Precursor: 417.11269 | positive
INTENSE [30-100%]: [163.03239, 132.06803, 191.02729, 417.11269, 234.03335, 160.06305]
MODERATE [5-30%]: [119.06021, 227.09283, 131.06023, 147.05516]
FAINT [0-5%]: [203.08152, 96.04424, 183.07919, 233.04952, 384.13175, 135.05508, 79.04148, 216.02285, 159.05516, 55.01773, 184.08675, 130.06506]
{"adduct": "[M+H]+", "formula": "C21H16N6O2S", "rdbe": "17", "smiles": "Cc1ccc(-c2cc3c(=O)[nH]nc(SCc4cc(=O)n5ccccc5n4)n3n2)cc1", "instrument": "Orbitrap ID-X", "collision_energy": "merged NCE 20/30/60"}
